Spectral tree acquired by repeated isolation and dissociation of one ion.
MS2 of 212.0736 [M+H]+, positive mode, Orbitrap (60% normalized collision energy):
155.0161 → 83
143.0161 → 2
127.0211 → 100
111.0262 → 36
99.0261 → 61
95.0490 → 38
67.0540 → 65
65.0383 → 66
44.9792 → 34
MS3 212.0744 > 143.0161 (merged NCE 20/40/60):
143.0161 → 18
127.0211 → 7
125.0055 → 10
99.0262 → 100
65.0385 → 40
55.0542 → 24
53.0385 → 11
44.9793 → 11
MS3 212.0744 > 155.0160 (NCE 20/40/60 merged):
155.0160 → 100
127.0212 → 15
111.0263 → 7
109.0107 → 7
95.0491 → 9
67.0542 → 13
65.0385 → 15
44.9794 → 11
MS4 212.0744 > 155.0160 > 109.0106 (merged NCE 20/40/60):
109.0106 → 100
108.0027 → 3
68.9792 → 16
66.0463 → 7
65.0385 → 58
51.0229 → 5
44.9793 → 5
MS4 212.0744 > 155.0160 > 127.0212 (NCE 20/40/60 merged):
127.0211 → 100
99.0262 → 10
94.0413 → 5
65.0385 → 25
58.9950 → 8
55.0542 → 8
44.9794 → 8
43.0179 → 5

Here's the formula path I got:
C10H14NO2S+ -(C4H7N)-> C6H7O2S+
C10H14NO2S+ -(C3H7N)-> C7H7O2S+ -(CH2O2)-> C6H5S+
C10H14NO2S+ -(C3H7N)-> C7H7O2S+ -(CO)-> C6H7OS+
Question: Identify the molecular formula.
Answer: C10H13NO2S
Question: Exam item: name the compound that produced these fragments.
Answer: 5-Isopropyl-5,6-dihydro-4H-thieno[2,3-c]pyrrole-2-carboxylic acid
Question: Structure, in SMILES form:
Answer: CC(C)N1Cc2cc(C(=O)O)sc2C1
